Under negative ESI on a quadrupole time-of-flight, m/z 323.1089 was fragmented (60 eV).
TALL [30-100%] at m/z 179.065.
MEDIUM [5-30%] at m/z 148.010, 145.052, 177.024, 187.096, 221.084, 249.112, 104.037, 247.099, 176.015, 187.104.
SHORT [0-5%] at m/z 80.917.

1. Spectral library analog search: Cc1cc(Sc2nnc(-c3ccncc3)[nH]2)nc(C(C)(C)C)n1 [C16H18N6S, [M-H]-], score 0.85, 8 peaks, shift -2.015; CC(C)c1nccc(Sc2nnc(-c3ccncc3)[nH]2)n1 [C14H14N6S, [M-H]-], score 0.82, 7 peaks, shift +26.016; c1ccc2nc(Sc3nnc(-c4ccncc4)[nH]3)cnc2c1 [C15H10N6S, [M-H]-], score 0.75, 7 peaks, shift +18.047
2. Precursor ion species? [M-H]-
3. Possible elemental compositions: C14H25ClO4S (-0.1 ppm), C16H16N6S (+1.4 ppm), C13H23ClFN2O2P (-2.4 ppm); 59 CHNOPSFCl formulas within 10 ppm
4. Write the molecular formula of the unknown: C16H16N6S
5. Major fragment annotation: 179.065 C9H11N2S-; 177.024 C7H5N4S-; 148.010 C7H4N2S-; 145.052 C7H5N4-; 104.037 C6H4N2-
6. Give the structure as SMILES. c1cc(-c2nnc(Sc3ncnc4c3CCCCC4)[nH]2)ccn1
